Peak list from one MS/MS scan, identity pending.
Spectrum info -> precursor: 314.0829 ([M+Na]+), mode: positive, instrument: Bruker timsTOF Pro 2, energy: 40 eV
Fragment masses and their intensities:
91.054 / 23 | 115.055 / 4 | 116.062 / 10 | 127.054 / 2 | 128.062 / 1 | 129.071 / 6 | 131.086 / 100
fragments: 131.086 C10H11+, 116.062 C9H8+, 91.054 C7H7+
diagnostic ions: 91.054 = benzyl/tropylium
formula: C15H17NO3S
smiles: Cc1cc(CS(=O)(=O)Cc2ccc3c(c2)CCC3)no1
